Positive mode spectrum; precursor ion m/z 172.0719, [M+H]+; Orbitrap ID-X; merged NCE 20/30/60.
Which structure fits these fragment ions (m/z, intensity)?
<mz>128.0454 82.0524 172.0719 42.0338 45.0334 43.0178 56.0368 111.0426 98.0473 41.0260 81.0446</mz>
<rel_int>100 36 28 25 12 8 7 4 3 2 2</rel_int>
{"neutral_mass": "171.0644", "formula": "C6H9N3O3", "class": "Azoles / Imidazoles", "smiles": "C(CO)n1c([N+](=O)[O-])cnc1C", "name": "metronidazole"}
